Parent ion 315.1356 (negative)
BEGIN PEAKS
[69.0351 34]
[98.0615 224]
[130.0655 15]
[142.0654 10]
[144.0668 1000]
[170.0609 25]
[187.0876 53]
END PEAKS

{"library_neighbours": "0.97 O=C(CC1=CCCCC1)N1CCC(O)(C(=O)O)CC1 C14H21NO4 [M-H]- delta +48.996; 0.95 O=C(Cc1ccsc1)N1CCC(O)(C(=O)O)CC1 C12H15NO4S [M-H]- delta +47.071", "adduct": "[M-H]-", "neutral_mass": "316.1423", "candidate_formulas": "C17H20N2O4 (+1.8 ppm), C13H24F3O3P (+4.3 ppm), C11H22F2N2O6 (-5.4 ppm), C15H17FN6O (-6.0 ppm), C12H26FO6P (-7.0 ppm); 46 CHNOPSFCl formulas within 10 ppm", "formula": "C17H20N2O4", "precursor_ion": "C17H19N2O4-", "fragments": "187.0876 C11H11N2O-; 144.0668 C6H10NO3-; 98.0615 C5H8NO-; 69.0351 C4H5O-", "smiles": "Cc1cc2ccccc2n1CC(=O)N1CCC(O)(C(=O)O)CC1", "instrument": "Bruker timsTOF Pro 2", "collision_energy": "40 eV", "ccs": "181.4"}
